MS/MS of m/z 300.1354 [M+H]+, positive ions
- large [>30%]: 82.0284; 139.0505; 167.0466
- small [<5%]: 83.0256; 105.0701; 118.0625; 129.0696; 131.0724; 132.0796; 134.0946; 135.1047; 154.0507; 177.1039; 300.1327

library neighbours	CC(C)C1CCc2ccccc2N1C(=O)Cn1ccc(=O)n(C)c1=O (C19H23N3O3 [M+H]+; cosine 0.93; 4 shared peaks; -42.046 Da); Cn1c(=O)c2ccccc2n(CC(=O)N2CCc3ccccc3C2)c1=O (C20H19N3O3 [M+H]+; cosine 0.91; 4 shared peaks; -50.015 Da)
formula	C16H17N3O3
smiles	CC1Cc2ccccc2N1C(=O)Cn1ccc(=O)n(C)c1=O
instrument	Bruker timsTOF Pro 2
collision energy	stepped 20/40/60 eV
ccs	170.4
